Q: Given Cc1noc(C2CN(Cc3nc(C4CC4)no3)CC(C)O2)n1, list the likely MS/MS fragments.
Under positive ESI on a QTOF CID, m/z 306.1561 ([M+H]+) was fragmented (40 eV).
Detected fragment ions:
strong (>30%): 112.076 [C6H10NO+] 196.109 [C9H14N3O2+]
medium (5-30%): 69.045 [C3H5N2+] 83.025 [C3H3N2O+] 84.081 [C5H10N+] 111.056 [C5H7N2O+]
weak (<5%): 70.066 [C4H8N+] 84.045 [C4H6NO+] 86.061 [C4H8NO+] 110.060 [C6H8NO+] 138.103 [C7H12N3+]
